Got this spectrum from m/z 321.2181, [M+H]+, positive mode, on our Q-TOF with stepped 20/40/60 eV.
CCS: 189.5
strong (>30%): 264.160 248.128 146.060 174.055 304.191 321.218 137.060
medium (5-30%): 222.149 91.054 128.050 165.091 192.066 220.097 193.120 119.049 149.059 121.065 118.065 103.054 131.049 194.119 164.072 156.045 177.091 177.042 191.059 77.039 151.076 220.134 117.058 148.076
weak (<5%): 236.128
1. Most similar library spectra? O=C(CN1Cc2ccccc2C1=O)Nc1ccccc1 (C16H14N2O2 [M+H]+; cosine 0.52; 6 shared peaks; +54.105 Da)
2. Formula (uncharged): C18H28N2O3
3. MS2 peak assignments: 304.191 C18H26NO3+, 264.160 C15H22NO3+, 248.128 C14H18NO3+, 222.149 C13H20NO2+, 137.060 C8H9O2+
4. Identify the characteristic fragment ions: 91.054 = benzyl/tropylium
5. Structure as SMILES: CCOc1cc2c(cc1OCC)CN(C(=O)CC(C)(C)N)CC2
